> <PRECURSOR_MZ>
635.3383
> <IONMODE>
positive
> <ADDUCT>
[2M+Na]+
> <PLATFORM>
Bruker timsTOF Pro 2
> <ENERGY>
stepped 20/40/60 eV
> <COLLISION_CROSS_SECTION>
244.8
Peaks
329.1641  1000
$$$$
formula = C17H23FN2O2
fragments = 329.1641 C17H23FN2NaO2+
